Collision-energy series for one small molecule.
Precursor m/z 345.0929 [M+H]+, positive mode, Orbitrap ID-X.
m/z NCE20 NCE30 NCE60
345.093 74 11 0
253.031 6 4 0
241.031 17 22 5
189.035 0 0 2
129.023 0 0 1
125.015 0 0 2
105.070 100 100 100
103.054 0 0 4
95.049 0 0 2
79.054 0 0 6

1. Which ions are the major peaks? 241.031 C9H10ClN4S+, 105.070 C8H9+
2. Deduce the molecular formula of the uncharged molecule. C17H17ClN4S
3. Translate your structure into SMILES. Cc1ccccc1CSc1nnc(Cc2ccc(Cl)cc2)n1N
